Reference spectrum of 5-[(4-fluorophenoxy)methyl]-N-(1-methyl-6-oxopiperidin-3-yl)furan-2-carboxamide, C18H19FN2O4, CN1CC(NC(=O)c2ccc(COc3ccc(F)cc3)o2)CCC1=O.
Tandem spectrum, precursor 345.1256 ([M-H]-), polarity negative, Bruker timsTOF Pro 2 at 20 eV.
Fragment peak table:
strong (>30%): 234.1012 [C12H14N2O3-] 345.1269 [C18H18FN2O4-]
medium (5-30%): 111.0256 [C6H4FO-] 123.0326 [C6H5NO2-] 191.0517 [C11H8FO2-] 233.0932 [C12H13N2O3-]
weak (<5%): 122.0250 [C6H4NO2-] 176.0711 [C10H10NO2-]
Collision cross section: 189.1
